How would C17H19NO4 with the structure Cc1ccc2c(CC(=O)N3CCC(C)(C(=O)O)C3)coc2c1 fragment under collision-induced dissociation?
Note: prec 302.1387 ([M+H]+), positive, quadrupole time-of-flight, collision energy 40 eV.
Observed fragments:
30-100%:
145.0654 [C10H9O+], 84.0811 [C5H10N+]
5-30%:
130.0866 [C6H12NO2+], 128.0710 [C6H10NO2+], 117.0704 [C9H9+], 115.0546 [C9H7+], 112.0761 [C6H10NO+], 82.0655 [C5H8N+]
0-5%:
110.0599 [C6H8NO+], 91.0541 [C7H7+], 85.0650 [C5H9O+], 67.0546 [C5H7+]
Ion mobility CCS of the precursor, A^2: 172.0
